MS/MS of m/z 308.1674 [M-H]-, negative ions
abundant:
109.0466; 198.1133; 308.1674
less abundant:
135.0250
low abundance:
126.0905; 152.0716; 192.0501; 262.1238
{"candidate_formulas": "C17H24FNO3 (+2.1 ppm), C14H29Cl2N3 (+2.7 ppm), C11H25FN5O2P (+5.5 ppm); 19 CHNOPSFCl formulas within 10 ppm", "formula": "C17H24FNO3", "fragments": "198.1133 C10H16NO3-; 135.0250 C8H4FO-; 109.0466 C7H6F-", "groups": "amide; alcohol; benzene ring; aryl fluoride", "smiles": "CCOC1CC(O)(CNC(=O)Cc2cccc(F)c2)C1(C)C", "instrument": "Bruker timsTOF Pro 2", "collision_energy": "20 eV", "ccs": "171.9"}
